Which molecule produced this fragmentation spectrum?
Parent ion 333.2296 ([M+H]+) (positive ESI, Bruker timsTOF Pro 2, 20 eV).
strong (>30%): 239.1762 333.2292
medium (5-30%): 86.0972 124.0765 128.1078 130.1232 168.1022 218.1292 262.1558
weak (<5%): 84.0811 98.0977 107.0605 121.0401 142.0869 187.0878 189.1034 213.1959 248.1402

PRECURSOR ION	C18H29N4O2+
FORMULA	C18H28N4O2
SMILES	CN(CC(O)CN1CCCC(C(=O)Nc2ccccn2)C1)C1CC1
